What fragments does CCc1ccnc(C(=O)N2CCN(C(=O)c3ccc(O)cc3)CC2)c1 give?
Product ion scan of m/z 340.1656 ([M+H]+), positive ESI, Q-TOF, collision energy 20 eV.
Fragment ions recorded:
    121.0288/19
    177.1024/4
    220.1449/100
    340.1664/42
Ion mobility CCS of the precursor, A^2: 181.1
